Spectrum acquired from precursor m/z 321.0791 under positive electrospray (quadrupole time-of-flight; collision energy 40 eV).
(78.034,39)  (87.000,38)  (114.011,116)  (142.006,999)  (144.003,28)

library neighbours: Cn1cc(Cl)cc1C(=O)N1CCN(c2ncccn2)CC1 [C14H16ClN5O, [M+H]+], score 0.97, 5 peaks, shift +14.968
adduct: [M+H]+
formula: C11H17ClN4O3S
precursor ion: C11H18ClN4O3S+
fragments: 142.006 C6H5ClNO+; 114.011 C5H5ClN+; 78.034 C5H4N+
groups: amide; sulfonamide; piperazine; aryl chloride
smiles: CNS(=O)(=O)N1CCN(C(=O)c2cc(Cl)cn2C)CC1
